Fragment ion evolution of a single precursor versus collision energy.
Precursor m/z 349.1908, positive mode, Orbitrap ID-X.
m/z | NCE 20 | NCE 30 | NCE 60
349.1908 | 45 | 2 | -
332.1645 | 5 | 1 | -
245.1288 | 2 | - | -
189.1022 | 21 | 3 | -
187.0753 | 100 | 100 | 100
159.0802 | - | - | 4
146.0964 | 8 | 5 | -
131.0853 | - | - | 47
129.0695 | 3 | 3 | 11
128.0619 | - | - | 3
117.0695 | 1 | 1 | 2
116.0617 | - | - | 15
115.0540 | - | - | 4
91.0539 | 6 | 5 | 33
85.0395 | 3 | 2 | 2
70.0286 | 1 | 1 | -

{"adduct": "[M+H]+", "fragments": "189.1022 C11H13N2O+, 187.0753 C12H11O2+, 131.0853 C10H11+, 129.0695 C10H9+, 116.0617 C9H8+, 91.0539 C7H7+", "formula": "C22H24N2O2", "smiles": "Cc1ccc(C)c2c(C)c(C(=O)N3CC(N)C(c4ccccc4)C3)oc12"}
